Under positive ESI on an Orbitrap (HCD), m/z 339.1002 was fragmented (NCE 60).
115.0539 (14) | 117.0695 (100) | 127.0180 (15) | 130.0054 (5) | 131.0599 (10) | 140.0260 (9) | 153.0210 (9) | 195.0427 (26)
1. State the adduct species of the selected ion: [M+H]+
2. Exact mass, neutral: 338.0934
3. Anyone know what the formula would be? C18H15ClN4O
4. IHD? 13
5. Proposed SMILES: O=C(Nc1ccn(-c2ncccc2Cl)n1)C1CCc2ccccc21
